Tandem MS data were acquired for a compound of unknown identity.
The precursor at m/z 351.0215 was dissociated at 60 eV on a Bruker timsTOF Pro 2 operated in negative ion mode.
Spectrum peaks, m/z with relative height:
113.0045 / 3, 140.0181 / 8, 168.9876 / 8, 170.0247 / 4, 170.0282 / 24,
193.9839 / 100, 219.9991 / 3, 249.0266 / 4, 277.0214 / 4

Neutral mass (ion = [M-H]-): 351.0215 + 1.0073 = 352.0288 Da.
formula_candidates=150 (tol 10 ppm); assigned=C15H13ClN2O4S; error=+0.9 ppm; rdbe=10
My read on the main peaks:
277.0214 C13H10ClN2OS-, loss of C2H2O3
249.0266 C12H10ClN2S-, loss of C3H2O4
193.9839 C9H5ClNS-, loss of C6H7NO4
Fragment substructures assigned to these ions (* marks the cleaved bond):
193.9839 *c1csc(-c2cccc(Cl)c2)n1
Verdict: O=C(O)C1COCCN1C(=O)c1csc(-c2cccc(Cl)c2)n1 (formula C15H13ClN2O4S).
